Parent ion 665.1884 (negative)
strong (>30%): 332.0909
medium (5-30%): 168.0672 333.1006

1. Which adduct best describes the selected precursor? [2M-H]-
2. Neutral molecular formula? C15H15F4NO3
3. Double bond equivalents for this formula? 7
4. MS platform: Bruker timsTOF Pro 2
5. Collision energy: 40 eV
6. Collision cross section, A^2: 252.7
